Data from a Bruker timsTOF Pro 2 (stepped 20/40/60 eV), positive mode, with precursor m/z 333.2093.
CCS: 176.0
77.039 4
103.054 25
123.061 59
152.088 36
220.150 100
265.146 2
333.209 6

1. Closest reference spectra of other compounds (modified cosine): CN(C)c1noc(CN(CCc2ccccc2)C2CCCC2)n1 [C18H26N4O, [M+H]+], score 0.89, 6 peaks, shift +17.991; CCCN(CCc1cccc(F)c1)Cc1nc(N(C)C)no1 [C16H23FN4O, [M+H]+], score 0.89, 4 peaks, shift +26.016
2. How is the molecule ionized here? [M+H]+
3. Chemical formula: C18H25FN4O
4. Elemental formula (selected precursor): C18H26FN4O+
5. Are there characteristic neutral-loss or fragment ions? 77.039 = phenyl
6. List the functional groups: tertiary amine; benzene ring; aryl fluoride
7. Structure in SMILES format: CN(C)c1noc(CN(CCc2cccc(F)c2)C2CCCC2)n1
